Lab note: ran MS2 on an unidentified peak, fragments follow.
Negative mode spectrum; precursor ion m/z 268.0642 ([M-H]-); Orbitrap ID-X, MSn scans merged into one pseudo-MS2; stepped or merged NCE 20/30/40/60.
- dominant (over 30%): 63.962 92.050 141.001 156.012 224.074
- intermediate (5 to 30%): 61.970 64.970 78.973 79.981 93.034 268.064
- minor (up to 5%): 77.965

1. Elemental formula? C12H15NO4S
2. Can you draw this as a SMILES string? O=C(O)C1CCCN(S(=O)(=O)c2ccccc2)C1
